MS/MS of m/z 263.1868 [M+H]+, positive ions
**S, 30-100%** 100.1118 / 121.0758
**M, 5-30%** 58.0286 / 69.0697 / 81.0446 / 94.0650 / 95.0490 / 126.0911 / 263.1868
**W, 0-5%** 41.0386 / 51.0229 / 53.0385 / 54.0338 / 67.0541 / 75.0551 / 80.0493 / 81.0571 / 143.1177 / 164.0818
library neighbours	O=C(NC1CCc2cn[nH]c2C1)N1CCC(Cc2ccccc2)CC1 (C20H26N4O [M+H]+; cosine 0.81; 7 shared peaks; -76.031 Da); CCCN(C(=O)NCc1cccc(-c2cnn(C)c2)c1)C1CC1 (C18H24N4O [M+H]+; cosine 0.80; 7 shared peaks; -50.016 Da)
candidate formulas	C14H22N4O (+0.6 ppm), C14H30S2 (+2.4 ppm), C11H23FN4O2 (-3.7 ppm)
formula	C14H22N4O
fragments	121.0758 C7H9N2+, 100.1118 C6H14N+, 95.0490 C6H7O+, 94.0650 C6H8N+, 69.0697 C5H9+
groups	urea, pyrazole
smiles	C(=O)(NC1CCc2cn[nH]c2C1)N(C)C1CCCC1
instrument	Orbitrap ID-X, MSn scans merged into one pseudo-MS2
collision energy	merged NCE 20/30/40/60
